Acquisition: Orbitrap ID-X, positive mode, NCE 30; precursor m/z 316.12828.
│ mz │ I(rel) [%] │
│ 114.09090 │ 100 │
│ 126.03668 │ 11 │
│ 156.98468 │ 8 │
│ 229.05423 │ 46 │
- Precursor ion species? [M+H]+
- Neutral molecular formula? C14H16F3N3O2
- Candidate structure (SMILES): N(CC(=O)NC1CCNC1)C(=O)c1cccc(C(F)(F)F)c1
